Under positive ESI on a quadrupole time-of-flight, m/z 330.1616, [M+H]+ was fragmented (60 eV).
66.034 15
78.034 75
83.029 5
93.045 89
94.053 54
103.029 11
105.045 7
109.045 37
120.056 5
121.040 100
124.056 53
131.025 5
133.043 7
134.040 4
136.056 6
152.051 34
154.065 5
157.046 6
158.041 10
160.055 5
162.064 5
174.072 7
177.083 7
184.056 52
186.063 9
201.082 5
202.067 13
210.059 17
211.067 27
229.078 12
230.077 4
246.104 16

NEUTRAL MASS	329.1540
FORMULA	C18H20FN3O2
FRAGMENTS	121.040 C6H5N2O+; 93.045 C5H5N2+; 78.034 C5H4N+
SMILES	Cc1ccc(F)cc1NC(=O)c1ccc(NC(=O)C(C)(C)C)nc1
